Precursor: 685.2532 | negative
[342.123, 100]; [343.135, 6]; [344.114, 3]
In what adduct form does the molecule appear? [2M-H]-
What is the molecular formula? C15H22ClN3O4
MS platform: Bruker timsTOF Pro 2
Collision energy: 20 eV
CCS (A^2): 260.4
